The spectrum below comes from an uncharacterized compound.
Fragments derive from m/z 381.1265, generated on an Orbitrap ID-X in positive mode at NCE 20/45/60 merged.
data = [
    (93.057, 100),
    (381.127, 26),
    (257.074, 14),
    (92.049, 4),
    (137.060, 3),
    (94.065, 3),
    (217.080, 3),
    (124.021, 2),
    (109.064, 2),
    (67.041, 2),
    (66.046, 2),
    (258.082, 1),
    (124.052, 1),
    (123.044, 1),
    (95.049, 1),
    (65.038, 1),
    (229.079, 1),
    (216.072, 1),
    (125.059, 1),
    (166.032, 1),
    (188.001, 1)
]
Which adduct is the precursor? [M+H]+. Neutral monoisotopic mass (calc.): 380.1195. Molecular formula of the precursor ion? C21H21N2O3S+. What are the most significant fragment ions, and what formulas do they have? 257.074 C14H13N2OS+; 137.060 C8H9O2+; 93.057 C6H7N+; 92.049 C6H6N+. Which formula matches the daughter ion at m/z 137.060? C8H9O2+. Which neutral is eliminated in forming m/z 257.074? C7H8O2. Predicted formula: C21H20N2O3S. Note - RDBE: 13. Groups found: amide, methoxy, thioether, benzene ring, pyridine. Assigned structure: c1ncccc1CSc1ccc(NC(=O)COc2ccc(OC)cc2)cc1.
